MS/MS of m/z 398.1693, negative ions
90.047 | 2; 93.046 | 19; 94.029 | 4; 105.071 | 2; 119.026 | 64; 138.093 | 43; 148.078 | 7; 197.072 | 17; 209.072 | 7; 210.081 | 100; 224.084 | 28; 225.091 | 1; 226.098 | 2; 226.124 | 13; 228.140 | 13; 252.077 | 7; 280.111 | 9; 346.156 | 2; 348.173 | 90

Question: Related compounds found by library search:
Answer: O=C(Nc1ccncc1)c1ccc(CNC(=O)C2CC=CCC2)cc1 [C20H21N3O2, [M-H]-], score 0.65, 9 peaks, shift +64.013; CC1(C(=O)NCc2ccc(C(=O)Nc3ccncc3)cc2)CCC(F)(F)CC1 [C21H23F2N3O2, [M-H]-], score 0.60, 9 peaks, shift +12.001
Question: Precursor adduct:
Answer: [M-H]-
Question: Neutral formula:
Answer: C22H23F2N3O2
Question: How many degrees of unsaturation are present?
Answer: 12
Question: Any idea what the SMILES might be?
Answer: O=C(Nc1ccncc1)c1ccc(CNC(=O)C2CCCC3(C2)CC3(F)F)cc1
Question: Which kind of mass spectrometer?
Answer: Bruker timsTOF Pro 2
Question: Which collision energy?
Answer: 60 eV
Question: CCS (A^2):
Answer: 212.6
